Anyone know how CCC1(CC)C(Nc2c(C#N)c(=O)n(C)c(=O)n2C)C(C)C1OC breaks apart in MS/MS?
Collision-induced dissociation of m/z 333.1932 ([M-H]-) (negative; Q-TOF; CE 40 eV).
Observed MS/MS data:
79.0309   0.133; 105.0464   0.195; 107.0256   0.049 [C5H3N2O-]; 162.0680   0.047; 164.0470   0.166 [C7H6N3O2-]; 177.0423   0.051 [C7H5N4O2-]; 187.1240   0.082; 189.0420   0.099 [C8H5N4O2-]; 192.0779   0.110 [C9H10N3O2-]; 219.0886   1.000 [C10H11N4O2-]; 261.1366   0.087 [C13H17N4O2-]; 301.1681   0.096 [C16H21N4O2-]
CCS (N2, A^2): 182.3
